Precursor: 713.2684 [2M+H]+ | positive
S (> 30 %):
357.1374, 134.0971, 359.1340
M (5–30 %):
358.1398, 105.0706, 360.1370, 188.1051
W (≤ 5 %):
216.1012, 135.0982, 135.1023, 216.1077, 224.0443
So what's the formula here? C20H21ClN2O2. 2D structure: Cc1c(Cl)cccc1NC(=O)C1CC(=O)N(CCc2ccccc2)C1. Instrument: Bruker timsTOF Pro 2. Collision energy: stepped 20/40/60 eV. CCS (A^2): 258.2.
